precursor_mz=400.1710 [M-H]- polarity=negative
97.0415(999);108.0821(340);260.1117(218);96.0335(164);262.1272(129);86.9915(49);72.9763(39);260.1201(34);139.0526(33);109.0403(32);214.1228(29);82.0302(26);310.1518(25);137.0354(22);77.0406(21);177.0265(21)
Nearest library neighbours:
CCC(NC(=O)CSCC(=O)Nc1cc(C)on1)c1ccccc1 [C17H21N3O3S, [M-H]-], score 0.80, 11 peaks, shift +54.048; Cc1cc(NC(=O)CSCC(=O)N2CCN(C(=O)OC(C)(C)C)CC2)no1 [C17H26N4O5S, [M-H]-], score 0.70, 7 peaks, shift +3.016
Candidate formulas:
C18H28FN3O4S (-0.4 ppm), C21H27N3O3S (+2.4 ppm), C14H30ClFN5O3P (+6.0 ppm), C9H24F5N9OS (+9.5 ppm); 97 CHNOPSFCl formulas within 10 ppm
Proposed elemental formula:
C21H27N3O3S
Assigned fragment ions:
262.1272 C15H20NOS-; 260.1117 C15H18NOS-; 108.0821 C7H10N-; 97.0415 C4H5N2O-; 96.0335 C4H4N2O-
Annotated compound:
N-[cyclohexyl(phenyl)methyl]-2-({[(5-methyl-1,2-oxazol-3-yl)carbamoyl]methyl}sulfanyl)acetamide
Assigned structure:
S(CC(=O)Nc1cc(C)on1)CC(=O)NC(c1ccccc1)C1CCCCC1
Instrument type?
Bruker timsTOF Pro 2
Energy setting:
40 eV
CCS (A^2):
198.1
